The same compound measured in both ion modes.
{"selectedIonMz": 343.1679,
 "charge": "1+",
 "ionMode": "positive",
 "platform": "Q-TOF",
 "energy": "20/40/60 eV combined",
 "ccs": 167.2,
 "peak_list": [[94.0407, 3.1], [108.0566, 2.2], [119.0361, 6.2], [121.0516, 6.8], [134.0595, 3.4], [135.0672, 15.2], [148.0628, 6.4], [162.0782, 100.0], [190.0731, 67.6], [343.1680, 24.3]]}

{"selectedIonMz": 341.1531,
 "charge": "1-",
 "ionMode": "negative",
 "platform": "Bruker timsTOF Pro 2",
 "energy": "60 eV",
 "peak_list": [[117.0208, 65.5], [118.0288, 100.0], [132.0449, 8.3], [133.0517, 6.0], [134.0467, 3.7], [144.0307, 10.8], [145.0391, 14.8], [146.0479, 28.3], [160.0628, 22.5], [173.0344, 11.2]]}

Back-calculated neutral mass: 342.1606 from 343.1679 as [M+H]+; 342.1604 from 341.1531 as [M-H]-.
FORMULA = C17H19FN6O
FRAGMENTS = from the [M+H]+ precursor, 190.0731 C8H8N5O+
SMILES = CN(CCc1ccc(F)cc1)C(=O)CN(C)c1ncnc2nc[nH]c12
